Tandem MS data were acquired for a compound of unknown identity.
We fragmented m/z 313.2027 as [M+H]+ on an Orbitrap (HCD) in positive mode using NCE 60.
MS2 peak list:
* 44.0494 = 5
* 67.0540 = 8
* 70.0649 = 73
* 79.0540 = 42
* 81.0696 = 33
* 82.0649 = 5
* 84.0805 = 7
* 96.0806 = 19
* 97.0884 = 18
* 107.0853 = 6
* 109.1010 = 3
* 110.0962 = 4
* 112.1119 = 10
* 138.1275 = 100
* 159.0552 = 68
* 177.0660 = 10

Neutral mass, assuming [M+H]+: 313.2027 - 1.0073 = 312.1954 Da.
How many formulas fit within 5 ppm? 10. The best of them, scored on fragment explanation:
C18H24N4O +1.3 ppm, 98%
C15H25FN4O2 -2.3 ppm, 81%
C16H29N2O2P -4.0 ppm, 81%
C17H29ClN2O -4.5 ppm, 81%
Highest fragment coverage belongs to C18H24N4O, which deviates by +1.3 ppm and has RDBE 9.
Top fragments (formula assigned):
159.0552 C9H7N2O+, loss of C9H18N2
138.1275 C9H16N+, loss of C9H9N3O
112.1119 C7H14N+, loss of C11H11N3O
97.0884 C6H11N+, loss of C12H14N3O
96.0806 C6H10N+, loss of C12H15N3O
81.0696 C6H9+, loss of C12H16N4O
79.0540 C6H7+, loss of C12H18N4O
70.0649 C4H8N+, loss of C14H17N3O
67.0540 C5H7+, loss of C13H18N4O
Confirmed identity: granisetron, C18H24N4O, CN1C2CCCC1CC(NC(=O)c1nn(C)c3ccccc13)C2
Which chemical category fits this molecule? Benzopyrazoles / Indazoles
